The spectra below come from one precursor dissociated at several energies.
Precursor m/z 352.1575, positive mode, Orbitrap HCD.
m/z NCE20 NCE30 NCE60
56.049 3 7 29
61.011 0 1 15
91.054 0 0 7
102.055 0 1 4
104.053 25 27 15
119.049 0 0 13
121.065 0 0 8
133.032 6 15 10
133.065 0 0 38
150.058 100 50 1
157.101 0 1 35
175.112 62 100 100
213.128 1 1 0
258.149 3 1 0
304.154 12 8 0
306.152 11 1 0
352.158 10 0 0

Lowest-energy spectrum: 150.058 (C5H12NO2S+) on top. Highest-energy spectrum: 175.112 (C12H15O+) on top.
Q: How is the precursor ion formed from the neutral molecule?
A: [M+H]+
Q: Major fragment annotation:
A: 306.152 C17H24NO2S+, 304.154 C17H22NO4+, 175.112 C12H15O+, 157.101 C12H13+, 150.058 C5H12NO2S+, 133.065 C9H9O+, 133.032 C5H9O2S+, 119.049 C8H7O+
Q: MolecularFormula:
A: C18H25NO4S
Q: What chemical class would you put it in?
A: Organic acids and derivatives / Carboxylic acids and derivatives
Q: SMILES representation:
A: CSCCC(NC(=O)Cc1ccc2c(c1)CCC(C)(C)O2)C(=O)O
